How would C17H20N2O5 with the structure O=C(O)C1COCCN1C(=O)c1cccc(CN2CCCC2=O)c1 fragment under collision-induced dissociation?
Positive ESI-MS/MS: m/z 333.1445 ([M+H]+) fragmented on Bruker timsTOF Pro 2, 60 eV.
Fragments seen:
S [30-100%]	91.055, 98.060, 119.050
M [5-30%]	70.065, 105.034, 106.066, 117.057, 117.070, 118.065, 129.069, 130.066, 131.074, 146.097, 174.094
CCS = 174.8
